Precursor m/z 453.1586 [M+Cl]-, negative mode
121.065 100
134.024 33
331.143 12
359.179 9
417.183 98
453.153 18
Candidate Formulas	C25H26N2O4 (-0.1 ppm), C18H31F4O4P (-1.0 ppm), C23H31O5P (-4.1 ppm); 68 CHNOPSFCl formulas within 5 ppm
Formula	C25H26N2O4
Fragments	417.183 C25H25N2O4-
Smiles	c1(OCC(=O)Nc2cccc(C(=O)Nc3ccccc3OCC)c2)c(C)cccc1C
Instrument	Orbitrap ID-X
Collision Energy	merged NCE 15/20/60
